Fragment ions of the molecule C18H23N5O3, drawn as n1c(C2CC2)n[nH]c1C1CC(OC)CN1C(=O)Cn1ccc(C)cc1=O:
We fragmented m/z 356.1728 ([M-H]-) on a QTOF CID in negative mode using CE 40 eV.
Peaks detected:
mz:207.125 | int:100.0; mz:175.099 | int:47.1; mz:148.088 | int:35.7; mz:158.072 | int:16.6; mz:108.045 | int:12.3; mz:146.072 | int:10.3; mz:173.084 | int:8.2; mz:201.078 | int:4.7; mz:133.051 | int:4.1; mz:108.056 | int:3.0; mz:122.061 | int:2.6; mz:147.080 | int:2.2
CCS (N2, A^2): 202.0
